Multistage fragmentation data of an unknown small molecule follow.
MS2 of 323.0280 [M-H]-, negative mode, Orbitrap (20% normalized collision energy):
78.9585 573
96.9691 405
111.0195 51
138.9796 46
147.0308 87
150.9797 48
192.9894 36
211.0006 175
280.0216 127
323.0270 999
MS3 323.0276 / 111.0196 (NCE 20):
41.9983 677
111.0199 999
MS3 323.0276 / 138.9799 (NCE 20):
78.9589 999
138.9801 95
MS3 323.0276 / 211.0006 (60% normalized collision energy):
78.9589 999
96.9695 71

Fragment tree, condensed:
C9H12N2O9P-, minus C5H9O7P gives C4H3N2O2-
C9H12N2O9P-, minus C7H8N2O4 gives C2H4O5P-
C9H12N2O9P-, minus C4H4N2O2 gives C5H8O7P-
Give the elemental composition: C9H13N2O9P
Which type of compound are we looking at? Pyrimidine nucleotides / Pyrimidine ribonucleotides
Which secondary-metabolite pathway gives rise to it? Carbohydrates / Nucleosides / Pyrimidine nucleos(t)ides
SMILES: O=c1ccn(C2OC(COP(=O)(O)O)C(O)C2O)c(=O)[nH]1
Identity: Uridine 5'-monophosphate
Reported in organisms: Homo sapiens, Caenorhabditis elegans, Escherichia coli
